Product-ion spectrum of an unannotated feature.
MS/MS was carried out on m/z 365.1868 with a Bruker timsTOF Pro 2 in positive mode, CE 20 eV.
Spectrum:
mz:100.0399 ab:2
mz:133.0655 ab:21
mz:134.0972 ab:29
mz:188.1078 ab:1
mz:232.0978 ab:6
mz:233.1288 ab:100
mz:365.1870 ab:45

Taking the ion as [M+H]+, the neutral mass is 365.1868 - 1.0073 = 364.1795 Da.
Only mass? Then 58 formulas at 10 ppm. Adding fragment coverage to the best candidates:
C15H24N8OS +0.4 ppm, 100%
C19H25FN2O4 -0.9 ppm, 100%
C22H24N2O3 +2.3 ppm, 100%
Fragment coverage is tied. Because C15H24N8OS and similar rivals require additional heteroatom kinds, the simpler C22H24N2O3 is chosen (+2.3 ppm; RDBE 12).
Can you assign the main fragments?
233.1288 C13H17N2O2+, loss of C9H8O
232.0978 C13H14NO3+, loss of C9H11N
134.0972 C9H12N+, loss of C13H13NO3
133.0655 C9H9O+, loss of C13H16N2O2
Final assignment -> 1-(2,3-dimethylphenyl)-N-(2-hydroxy-2,3-dihydro-1H-inden-1-yl)-5-oxopyrrolidine-3-carboxamide, C22H24N2O3, Cc1cccc(N2CC(C(=O)NC3c4ccccc4CC3O)CC2=O)c1C
Be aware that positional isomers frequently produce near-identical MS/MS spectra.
